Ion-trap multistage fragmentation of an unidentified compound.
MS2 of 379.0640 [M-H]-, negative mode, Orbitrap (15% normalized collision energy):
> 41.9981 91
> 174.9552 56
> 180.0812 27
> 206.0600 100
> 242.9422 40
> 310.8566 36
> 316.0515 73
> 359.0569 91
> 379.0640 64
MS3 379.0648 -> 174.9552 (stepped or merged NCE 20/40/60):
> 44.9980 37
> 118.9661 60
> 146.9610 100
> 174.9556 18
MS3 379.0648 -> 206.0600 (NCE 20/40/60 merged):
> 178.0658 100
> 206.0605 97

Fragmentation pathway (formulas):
C21H13ClFN2O2- -(C7H5ClFNO)-> C14H8NO-
{"formula": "C21H14ClFN2O2", "class": "Fluorenes", "smiles": "O=C(NC(=O)c1c(F)cccc1Cl)NC1c2ccccc2-c2ccccc21"}
